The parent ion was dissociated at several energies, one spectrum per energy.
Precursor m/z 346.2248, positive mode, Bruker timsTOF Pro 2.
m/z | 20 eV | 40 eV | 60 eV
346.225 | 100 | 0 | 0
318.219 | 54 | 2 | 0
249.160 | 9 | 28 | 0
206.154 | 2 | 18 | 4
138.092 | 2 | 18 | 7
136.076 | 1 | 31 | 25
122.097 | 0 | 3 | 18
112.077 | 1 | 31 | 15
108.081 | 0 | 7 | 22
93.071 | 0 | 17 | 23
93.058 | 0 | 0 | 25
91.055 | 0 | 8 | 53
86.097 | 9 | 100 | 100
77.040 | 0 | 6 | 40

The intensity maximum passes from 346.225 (C18H28N5O2+) at low energy to 86.097 (C5H12N+) at high energy.
{"adduct": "[M+H]+", "fragments": "249.160 C14H21N2O2+; 206.154 C13H20NO+; 138.092 C8H12NO+; 136.076 C8H10NO+; 122.097 C8H12N+; 112.077 C6H10NO+; 108.081 C7H10N+; 93.071 C7H9+", "formula": "C18H27N5O2", "name": "6-(1-ethyl-1H-1,2,3-triazole-5-carbonyl)-1-(piperidine-1-carbonyl)-6-azaspiro[2.5]octane", "smiles": "CCn1nncc1C(=O)N1CCC2(CC1)CC2C(=O)N1CCCCC1"}
